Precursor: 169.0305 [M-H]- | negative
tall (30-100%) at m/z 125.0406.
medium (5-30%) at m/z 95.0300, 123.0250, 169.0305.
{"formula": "C8H7FO3", "fragments": "125.0406 C7H6FO-, 123.0250 C7H4FO-, 95.0300 C6H4F-", "neutral_losses": "CO2 (carbon dioxide) to 125.0406, CH2O2 (formic acid (or H2O + CO)) to 123.0250", "name": "4-Fluoromandelic acid", "smiles": "O=C(O)C(O)c1ccc(F)cc1", "instrument": "Orbitrap ID-X", "collision_energy": "20% (normalized)"}
